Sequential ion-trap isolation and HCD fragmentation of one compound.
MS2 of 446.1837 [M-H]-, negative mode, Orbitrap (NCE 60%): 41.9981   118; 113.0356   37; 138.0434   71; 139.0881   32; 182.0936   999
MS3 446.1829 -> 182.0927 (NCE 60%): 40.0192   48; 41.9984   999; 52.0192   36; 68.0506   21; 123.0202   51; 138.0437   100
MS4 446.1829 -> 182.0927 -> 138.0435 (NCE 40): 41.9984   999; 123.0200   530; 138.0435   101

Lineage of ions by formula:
C24H24N5O4- -(C16H12N2O2)-> C8H12N3O2- -(C2H6N)-> C6H6N2O2-
What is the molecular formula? C24H25N5O4. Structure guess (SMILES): CN1C(=O)NC2(CCN(C(=O)Nc3cccc(C(=O)N4CCc5ccccc54)c3)CC2)C1=O.
